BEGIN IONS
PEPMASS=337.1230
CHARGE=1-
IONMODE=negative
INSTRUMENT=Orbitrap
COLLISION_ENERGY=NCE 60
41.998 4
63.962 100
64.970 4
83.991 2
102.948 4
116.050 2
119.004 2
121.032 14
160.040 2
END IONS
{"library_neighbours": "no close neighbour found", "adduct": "[M-H]-", "formula": "C16H22N2O4S", "smiles": "S(=O)(=O)(CC(C)C)C1CN(C(=O)CNC(=O)c2ccccc2)C1"}
